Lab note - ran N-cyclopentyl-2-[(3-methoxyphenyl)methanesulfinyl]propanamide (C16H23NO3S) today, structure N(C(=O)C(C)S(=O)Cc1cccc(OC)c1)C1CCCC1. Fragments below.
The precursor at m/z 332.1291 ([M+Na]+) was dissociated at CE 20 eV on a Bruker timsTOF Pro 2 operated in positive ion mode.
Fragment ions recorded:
m/z 106.0617: 5 = C5H9NNa+
m/z 106.0649: 4 = C7H8N+
m/z 162.0864: 2 = C8H13NNaO+
m/z 162.0904: 5
m/z 163.0968: 20 = C8H14NNaO+
m/z 193.0295: 8 = C8H10NaO2S+
m/z 193.0353: 5
m/z 211.0638: 100 = C8H14NNaO2S+
m/z 230.1130: 2
m/z 332.1265: 29 = C16H23NNaO3S+
CCS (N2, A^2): 260.1
